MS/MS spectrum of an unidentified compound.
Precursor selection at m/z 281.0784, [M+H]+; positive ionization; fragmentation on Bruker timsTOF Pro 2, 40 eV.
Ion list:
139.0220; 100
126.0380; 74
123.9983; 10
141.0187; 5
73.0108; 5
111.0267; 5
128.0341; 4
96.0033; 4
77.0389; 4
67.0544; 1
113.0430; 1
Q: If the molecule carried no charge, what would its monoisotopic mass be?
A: 280.0704
Q: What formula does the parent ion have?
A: C13H17N2OS2+
Q: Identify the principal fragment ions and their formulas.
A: 139.0220 C7H7OS+, 126.0380 C6H8NS+, 123.9983 C6H4OS+, 111.0267 C6H7S+, 96.0033 C5H4S+
Q: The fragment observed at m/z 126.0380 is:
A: C6H8NS+
Q: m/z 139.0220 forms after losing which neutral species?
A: C6H10N2S
Q: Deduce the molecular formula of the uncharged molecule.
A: C13H16N2OS2
Q: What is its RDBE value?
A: 7
Q: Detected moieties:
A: amide; thiophene; thiazole
Q: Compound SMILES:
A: CCc1ccc(C(=O)NCCc2nc(C)cs2)s1
